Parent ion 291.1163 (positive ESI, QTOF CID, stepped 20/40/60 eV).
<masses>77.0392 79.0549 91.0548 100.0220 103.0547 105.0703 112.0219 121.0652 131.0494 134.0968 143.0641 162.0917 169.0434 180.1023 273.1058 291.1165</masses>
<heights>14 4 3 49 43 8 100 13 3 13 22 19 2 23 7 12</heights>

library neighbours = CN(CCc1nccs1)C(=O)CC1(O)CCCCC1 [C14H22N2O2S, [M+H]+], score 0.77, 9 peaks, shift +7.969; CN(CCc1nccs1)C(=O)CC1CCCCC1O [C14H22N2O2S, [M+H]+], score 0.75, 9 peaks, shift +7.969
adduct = [M+H]+
candidate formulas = C15H18N2O2S (+0.4 ppm), C17H19ClO2 (+5.7 ppm), C20H15FO (-5.8 ppm), C13H17F3N2S (+8.9 ppm); 37 CHNOPSFCl formulas within 10 ppm
formula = C15H18N2O2S
diagnostic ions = 77.0392 = phenyl
smiles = CN(CCc1nccs1)C(=O)C(CO)c1ccccc1
name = 3-hydroxy-N-methyl-2-phenyl-N-[2-(1,3-thiazol-2-yl)ethyl]propanamide
